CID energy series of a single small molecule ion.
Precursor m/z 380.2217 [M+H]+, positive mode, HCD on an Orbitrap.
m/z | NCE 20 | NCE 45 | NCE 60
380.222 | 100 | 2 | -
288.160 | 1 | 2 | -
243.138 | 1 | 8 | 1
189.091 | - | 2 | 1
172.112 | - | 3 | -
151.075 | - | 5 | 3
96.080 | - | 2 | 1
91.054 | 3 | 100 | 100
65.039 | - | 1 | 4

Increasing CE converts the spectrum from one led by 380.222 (C24H30NO3+) to one led by 91.054 (C7H7+).
Elemental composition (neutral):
C24H29NO3
Assign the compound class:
Organoheterocyclic compounds > Piperidines > Benzylpiperidines
Annotated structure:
c1(OC)cc2c(cc1OC)C(=O)C(CC1CCN(Cc3ccccc3)CC1)C2
Chemical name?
donepezil
